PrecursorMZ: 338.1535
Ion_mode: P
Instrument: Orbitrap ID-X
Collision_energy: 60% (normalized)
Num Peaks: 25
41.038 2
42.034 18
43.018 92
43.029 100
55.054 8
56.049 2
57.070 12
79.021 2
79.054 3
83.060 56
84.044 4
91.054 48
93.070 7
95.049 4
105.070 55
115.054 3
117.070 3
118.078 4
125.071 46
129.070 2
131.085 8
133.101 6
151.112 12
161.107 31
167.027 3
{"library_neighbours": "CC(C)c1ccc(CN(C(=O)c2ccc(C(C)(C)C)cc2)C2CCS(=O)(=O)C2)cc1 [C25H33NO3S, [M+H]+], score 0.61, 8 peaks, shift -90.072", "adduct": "[M+H]+", "candidate_formulas": "C16H23N3O3S (+0.6 ppm), C9H23N9OS2 (-1.4 ppm), C14H25FNO5P (+2.3 ppm), C10H24N7O2PS (+3.7 ppm), C9H17F6N7 (+3.7 ppm); 23 CHNOPSFCl formulas within 5 ppm", "formula": "C16H23N3O3S", "fragments": "133.101 C10H13+, 131.085 C10H11+, 125.071 C6H9N2O+, 118.078 C9H10+, 83.060 C4H7N2+, 57.070 C4H9+, 55.054 C4H7+, 43.029 CH3N2+", "diagnostic_ions": "57.070 = butyl cation", "groups": "sulfonamide, benzene ring", "smiles": "Cc1nc(C(C)(C)NS(=O)(=O)c2ccc(C(C)(C)C)cc2)no1", "name": "4-tert-butyl-N-[2-(5-methyl-1,2,4-oxadiazol-3-yl)propan-2-yl]benzene-1-sulfonamide"}
